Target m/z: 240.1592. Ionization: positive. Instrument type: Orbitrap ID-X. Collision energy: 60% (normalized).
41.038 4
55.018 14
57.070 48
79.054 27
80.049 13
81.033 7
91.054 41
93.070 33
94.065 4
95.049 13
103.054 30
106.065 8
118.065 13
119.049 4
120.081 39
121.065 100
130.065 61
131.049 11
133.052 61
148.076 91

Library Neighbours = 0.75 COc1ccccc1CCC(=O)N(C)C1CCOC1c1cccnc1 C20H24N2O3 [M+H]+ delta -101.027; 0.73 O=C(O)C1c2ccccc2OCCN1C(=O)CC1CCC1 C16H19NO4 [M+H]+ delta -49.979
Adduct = [M+H]+
Candidate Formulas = C11H23F2NS (0.0 ppm), C13H21NO3 (-0.9 ppm), C6H21N7OS (-3.8 ppm); 5 CHNOPSFCl formulas within 5 ppm
Formula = C13H21NO3
Fragments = 148.076 C9H10NO+; 133.052 C8H7NO+; 130.065 C9H8N+; 121.065 C8H9O+; 57.070 C4H9+
Rdbe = 4
Name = Salbutamol
Smiles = CC(C)(C)NCC(O)c1ccc(O)c(CO)c1
